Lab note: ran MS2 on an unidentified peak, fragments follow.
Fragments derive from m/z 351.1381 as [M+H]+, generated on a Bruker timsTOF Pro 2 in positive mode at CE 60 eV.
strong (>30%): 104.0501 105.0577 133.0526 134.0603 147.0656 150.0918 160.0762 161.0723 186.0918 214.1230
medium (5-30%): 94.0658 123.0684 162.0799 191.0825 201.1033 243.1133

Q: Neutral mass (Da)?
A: 350.1300
Q: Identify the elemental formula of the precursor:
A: C17H23N2O4S+
Q: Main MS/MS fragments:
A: 161.0723 C9H9N2O+; 134.0603 C8H8NO+; 133.0526 C8H7NO+; 105.0577 C7H7N+; 104.0501 C7H6N+
Q: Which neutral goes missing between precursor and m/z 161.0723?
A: C8H14O3S
Q: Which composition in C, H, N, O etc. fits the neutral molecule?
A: C17H22N2O4S
Q: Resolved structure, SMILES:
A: O=S(C)(=O)C1CCCCC1N(C)C(=O)c1cc2nc(C)ccc2o1
